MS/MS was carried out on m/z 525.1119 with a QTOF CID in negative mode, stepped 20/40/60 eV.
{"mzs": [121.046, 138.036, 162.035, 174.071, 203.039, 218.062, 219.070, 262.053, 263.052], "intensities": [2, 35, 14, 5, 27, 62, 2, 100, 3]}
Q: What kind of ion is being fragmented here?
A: [2M-H]-
Q: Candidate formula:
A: C13H10FNO4
Q: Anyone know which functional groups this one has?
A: carboxylic acid, amide, benzene ring, furan, aryl fluoride
Q: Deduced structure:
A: O=C(NCc1ccc(C(=O)O)o1)c1ccc(F)cc1
